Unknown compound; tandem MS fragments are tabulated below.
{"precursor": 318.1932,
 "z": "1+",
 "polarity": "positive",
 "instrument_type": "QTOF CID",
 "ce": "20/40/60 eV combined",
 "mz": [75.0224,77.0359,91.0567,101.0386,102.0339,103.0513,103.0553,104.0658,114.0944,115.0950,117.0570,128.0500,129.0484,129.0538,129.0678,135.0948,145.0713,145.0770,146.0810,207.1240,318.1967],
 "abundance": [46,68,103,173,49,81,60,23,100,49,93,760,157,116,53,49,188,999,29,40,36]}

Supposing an [M+H]+ ion, M works out to 318.1932 - 1.0073 = 317.1859 Da.
Within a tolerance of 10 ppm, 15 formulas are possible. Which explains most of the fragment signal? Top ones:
C11H26F3N5S -0.6 ppm, 16%
C13H24FN5O3 -1.2 ppm, 26%
C16H23N5O2 +2.4 ppm, 85%
C14H28N3O3P -2.9 ppm, 21%
C13H27N5O2S -8.3 ppm, 27%
Most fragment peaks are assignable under C16H23N5O2, so it is kept (+2.4 ppm, RDBE 8).
Which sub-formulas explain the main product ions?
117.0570 C8H7N+, loss of C8H17N4O2
103.0553 C8H7+, loss of C8H17N5O2
101.0386 C8H5+, loss of C8H19N5O2
75.0224 C6H3+, loss of C10H21N5O2
Each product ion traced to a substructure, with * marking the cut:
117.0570 *NC(C)c1ccc(*)cc1
103.0553 *c1ccc(C(*)C)cc1
101.0386 *c1ccc(C(*)C)cc1
75.0224 *c1ccc(*)cc1
The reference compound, COC1(CNC(C)c2ccc(-n3cnnn3)cc2)CCOCC1, has the formula C16H23N5O2.
